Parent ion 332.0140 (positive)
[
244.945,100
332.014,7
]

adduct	[M+H]+
neutral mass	331.0069
formula	C12H14INO2
smiles	Cc1ccc(C(=O)N2CCOCC2)cc1I
instrument	Orbitrap ID-X
collision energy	30% (normalized)
